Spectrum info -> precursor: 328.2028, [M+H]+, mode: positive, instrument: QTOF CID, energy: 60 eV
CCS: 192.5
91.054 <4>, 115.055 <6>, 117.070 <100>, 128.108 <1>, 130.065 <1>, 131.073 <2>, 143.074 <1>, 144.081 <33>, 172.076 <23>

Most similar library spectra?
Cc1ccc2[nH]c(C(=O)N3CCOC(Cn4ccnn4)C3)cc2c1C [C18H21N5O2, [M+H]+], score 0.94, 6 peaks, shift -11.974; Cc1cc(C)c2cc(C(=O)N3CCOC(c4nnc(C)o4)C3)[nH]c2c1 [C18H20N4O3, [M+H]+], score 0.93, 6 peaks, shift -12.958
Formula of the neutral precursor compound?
C19H25N3O2
Assign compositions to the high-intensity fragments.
172.076 C11H10NO+; 144.081 C10H10N+; 115.055 C9H7+; 91.054 C7H7+
Functional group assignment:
amide; tertiary amine; benzene ring; indole; morpholine
Candidate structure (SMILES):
Cc1ccc2[nH]c(C(=O)NCC3CN(C4CC4)CCO3)cc2c1C
